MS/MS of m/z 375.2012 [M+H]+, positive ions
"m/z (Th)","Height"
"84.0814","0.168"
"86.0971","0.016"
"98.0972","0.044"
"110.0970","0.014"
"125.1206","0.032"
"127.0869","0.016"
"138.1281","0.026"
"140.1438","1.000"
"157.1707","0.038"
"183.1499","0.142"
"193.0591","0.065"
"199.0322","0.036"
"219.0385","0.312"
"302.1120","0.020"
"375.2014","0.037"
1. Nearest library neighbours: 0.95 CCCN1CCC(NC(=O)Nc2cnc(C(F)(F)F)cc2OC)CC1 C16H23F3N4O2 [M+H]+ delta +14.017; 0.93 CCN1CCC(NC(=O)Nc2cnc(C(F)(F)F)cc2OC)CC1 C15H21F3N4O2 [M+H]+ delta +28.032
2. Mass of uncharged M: 374.1930
3. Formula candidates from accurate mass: C17H25F3N4O2 (+2.6 ppm), C11H27FN6O7 (+3.7 ppm), C22H30O3S (+6.3 ppm); 64 CHNOPSFCl formulas within 10 ppm
4. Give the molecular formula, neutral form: C17H25F3N4O2
5. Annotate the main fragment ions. 219.0385 C8H6F3N2O2+; 140.1438 C9H18N+; 84.0814 C5H10N+
6. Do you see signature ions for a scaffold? 84.0814 = tetrahydropyridinium (piperidine type)
7. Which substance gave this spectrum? 3-[4-methoxy-6-(trifluoromethyl)pyridin-3-yl]-1-[1-(2-methylpropyl)piperidin-4-yl]urea
8. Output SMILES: COc1cc(C(F)(F)F)ncc1NC(=O)NC1CCN(CC(C)C)CC1
9. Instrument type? Bruker timsTOF Pro 2
10. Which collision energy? 40 eV
11. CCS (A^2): 191.9
